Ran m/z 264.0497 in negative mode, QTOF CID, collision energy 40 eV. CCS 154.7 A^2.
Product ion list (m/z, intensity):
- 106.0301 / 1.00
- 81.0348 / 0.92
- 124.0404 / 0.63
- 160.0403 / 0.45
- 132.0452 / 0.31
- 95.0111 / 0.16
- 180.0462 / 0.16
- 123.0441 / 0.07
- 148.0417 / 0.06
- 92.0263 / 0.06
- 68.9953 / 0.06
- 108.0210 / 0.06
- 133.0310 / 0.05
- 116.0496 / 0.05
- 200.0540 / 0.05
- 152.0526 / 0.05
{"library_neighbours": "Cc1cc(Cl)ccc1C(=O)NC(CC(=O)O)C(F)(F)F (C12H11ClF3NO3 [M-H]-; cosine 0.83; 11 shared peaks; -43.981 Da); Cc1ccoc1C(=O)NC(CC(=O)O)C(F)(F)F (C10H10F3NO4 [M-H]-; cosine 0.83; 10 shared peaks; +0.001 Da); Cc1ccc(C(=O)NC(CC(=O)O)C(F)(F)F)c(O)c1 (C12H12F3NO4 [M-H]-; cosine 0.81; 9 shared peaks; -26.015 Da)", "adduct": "[M-H]-", "neutral_mass": "265.0562", "candidate_formulas": "C10H10F3NO4 (+3.0 ppm), C7H15Cl2F2N3O (+3.6 ppm), C8H7F4N5O (-6.4 ppm); 28 CHNOPSFCl formulas within 10 ppm", "formula": "C10H10F3NO4", "precursor_ion": "C10H9F3NO4-", "smiles": "Cc1ccc(C(=O)NC(CC(=O)O)C(F)(F)F)o1"}
